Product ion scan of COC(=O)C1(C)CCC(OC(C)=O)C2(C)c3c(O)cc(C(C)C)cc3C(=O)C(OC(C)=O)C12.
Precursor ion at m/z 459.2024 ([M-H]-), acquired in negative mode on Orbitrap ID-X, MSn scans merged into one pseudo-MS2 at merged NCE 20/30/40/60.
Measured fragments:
417.1898 73 C23H29O7-
361.1633 44 C20H25O6-
329.1372 39 C19H21O5-
301.1425 22 C18H21O4-
287.1275 16 C17H19O4-
269.1170 100 C17H17O3-
254.0933 21 C16H14O3-
231.1015 16 C14H15O3-
214.0994 18 C14H14O2-
213.0914 26 C14H13O2-
59.0136 82 C2H3O2-
